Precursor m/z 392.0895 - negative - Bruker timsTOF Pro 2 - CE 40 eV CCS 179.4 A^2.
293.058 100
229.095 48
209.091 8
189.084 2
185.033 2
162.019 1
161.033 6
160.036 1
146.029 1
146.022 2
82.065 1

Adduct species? [M+HCOO]-
Molecular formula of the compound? C14H16F3N3O2S
Substructures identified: nitrile; sulfonamide; pyridine; trifluoromethyl
Q: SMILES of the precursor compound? CC(C1CC1)N(CCC#N)S(=O)(=O)c1ccc(C(F)(F)F)nc1
